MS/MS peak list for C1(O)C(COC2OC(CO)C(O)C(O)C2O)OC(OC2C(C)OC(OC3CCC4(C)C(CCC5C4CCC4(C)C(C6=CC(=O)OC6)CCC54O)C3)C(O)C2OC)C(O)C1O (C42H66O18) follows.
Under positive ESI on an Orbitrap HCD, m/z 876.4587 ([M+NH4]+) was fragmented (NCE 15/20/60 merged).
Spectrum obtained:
strong (>30%): 375.2537 [C23H35O4+] 323.1341 [C13H23O9+] 85.0281 [C4H5O2+] 129.0543 [C6H9O3+]
medium (5-30%): 273.0972 [C12H17O7+] 145.0494 [C6H9O4+] 111.0438 [C6H7O2+] 339.2321 [C23H31O2+] 99.0438 [C5H7O2+] 325.1134 [C12H21O10+] 357.2429 [C23H33O3+] 83.0489 [C5H7O+] 161.0807 [C7H13O4+] 255.0863 [C12H15O6+] 77.0594 [C3H9O2+] 117.0544 [C5H9O3+] 163.0599 [C6H11O5+] 143.0702 [C7H11O3+] 127.0386 [C6H7O3+] 97.0281 [C5H5O2+]
